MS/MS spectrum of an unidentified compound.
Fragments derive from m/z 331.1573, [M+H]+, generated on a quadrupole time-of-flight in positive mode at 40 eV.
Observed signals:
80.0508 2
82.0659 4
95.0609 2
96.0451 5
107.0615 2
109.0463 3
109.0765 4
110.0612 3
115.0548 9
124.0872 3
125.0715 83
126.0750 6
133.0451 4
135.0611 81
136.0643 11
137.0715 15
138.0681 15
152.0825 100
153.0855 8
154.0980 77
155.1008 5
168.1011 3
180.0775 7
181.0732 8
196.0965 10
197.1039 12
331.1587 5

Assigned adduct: [M+H]+. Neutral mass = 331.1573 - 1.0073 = 330.1500 Da.
Taking C17H19FN4O2 from the 52 candidates at 10 ppm (+2.5 ppm error, RDBE 10).
Given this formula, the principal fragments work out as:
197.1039 C8H13N4O2+, loss of C9H7F
196.0965 C8H12N4O2+, loss of C9H8F
181.0732 C7H9N4O2+, loss of C10H11F
154.0980 C7H12N3O+, loss of C10H8FNO
135.0611 C9H8F+, loss of C8H12N4O2
125.0715 C6H9N2O+, loss of C11H11FN2O
115.0548 C9H7+, loss of C8H13FN4O2
Q: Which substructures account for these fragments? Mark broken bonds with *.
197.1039 *NC(=O)N1CCc2c(O)nn(C)c2C1
196.0965 *NC(=O)N1CCc2c(O)nn(C)c2C1
181.0732 *NC(=O)N1CCc2c(O)nn(*)c2C1
154.0980 *N1CCc2c(O)nn(C)c2C1
All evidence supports C17H19FN4O2 with the connectivity Cn1nc(O)c2c1CN(C(=O)NC1CCc3c(F)cccc31)CC2.
